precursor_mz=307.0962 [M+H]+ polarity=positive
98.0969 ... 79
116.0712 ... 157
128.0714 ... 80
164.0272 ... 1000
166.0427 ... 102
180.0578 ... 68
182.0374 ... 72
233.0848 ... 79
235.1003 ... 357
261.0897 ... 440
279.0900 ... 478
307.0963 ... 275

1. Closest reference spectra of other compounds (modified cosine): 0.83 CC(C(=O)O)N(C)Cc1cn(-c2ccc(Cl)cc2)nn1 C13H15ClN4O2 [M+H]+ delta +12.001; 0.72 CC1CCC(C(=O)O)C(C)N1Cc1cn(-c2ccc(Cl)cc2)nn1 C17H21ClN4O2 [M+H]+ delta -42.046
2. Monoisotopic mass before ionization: 306.0884
3. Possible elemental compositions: C14H15ClN4O2 (+1.9 ppm), C11H16ClFN4O3 (-1.9 ppm), C11H19ClN4O2S (-9.2 ppm); 66 CHNOPSFCl formulas within 10 ppm
4. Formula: C14H15ClN4O2
5. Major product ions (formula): 261.0897 C13H14ClN4+, 128.0714 C6H10NO2+, 116.0712 C5H10NO2+
6. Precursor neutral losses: CH2O2 (formic acid (or H2O + CO)) to 261.0897
7. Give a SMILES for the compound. c1cc(-n2cc(CN3CCCC3C(=O)O)nn2)ccc1Cl
8. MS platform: Bruker timsTOF Pro 2
9. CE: 20 eV
10. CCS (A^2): 174.3
